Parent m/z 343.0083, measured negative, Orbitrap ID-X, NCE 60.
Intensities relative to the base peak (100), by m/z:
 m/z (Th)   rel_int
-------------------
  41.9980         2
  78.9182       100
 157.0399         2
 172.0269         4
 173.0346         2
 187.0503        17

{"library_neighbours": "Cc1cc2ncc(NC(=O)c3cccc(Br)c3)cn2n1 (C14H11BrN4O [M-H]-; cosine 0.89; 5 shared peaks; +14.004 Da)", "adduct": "[M-H]-", "formula": "C16H13BrN2O2", "diagnostic_ions": "78.9182 = bromide, 41.9980 = cyanate", "groups": "amide, lactam, benzene ring, aryl bromide", "smiles": "CN1C(=O)Cc2cc(NC(=O)c3cccc(Br)c3)ccc21"}
